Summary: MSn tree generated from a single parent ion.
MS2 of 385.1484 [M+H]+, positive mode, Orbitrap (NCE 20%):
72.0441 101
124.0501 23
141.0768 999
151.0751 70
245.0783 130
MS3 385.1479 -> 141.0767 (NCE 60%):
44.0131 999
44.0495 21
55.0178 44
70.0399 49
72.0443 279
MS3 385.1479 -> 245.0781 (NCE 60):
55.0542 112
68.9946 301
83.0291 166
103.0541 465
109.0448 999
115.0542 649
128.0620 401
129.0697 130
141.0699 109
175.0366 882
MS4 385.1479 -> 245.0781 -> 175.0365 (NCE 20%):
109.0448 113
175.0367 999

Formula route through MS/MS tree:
C17H20F3N4O3+ -(C12H11F3O2)-> C5H9N4O+
C17H20F3N4O3+ -(C5H8N4O)-> C12H12F3O2+ -(C4H6O)-> C8H6F3O+
formula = C17H19F3N4O3
smiles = c1cn(CCC(=O)NC2(c3cccc(OC(F)(F)F)c3)CCOCC2)nn1
